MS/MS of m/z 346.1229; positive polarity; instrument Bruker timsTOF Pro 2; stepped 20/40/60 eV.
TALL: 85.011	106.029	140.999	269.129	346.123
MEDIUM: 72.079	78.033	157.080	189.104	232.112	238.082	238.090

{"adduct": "[M+H]+", "formula": "C17H19N3O3S", "groups": "amide, thioether, pyridine, piperidine, furan", "smiles": "CSc1ccc(C(=O)NC2CCN(C(=O)c3ccncc3)CC2)o1"}
